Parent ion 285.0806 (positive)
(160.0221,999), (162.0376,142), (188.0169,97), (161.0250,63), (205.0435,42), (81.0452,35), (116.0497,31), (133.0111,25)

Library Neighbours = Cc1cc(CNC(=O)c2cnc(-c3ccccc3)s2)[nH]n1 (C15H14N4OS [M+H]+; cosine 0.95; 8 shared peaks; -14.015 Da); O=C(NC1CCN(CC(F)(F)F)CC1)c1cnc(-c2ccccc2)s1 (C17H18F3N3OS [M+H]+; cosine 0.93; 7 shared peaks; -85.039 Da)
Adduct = [M+H]+
Formula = C14H12N4OS
Precursor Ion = C14H13N4OS+
Fragments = 205.0435 C10H9N2OS+, 188.0169 C10H6NOS+, 162.0376 C9H8NS+, 160.0221 C9H6NS+, 81.0452 C4H5N2+
Rdbe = 11
Smiles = C(=O)(NCc1cc[nH]n1)c1cnc(-c2ccccc2)s1
Instrument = Bruker timsTOF Pro 2
Collision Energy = 40 eV
Ccs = 168.1
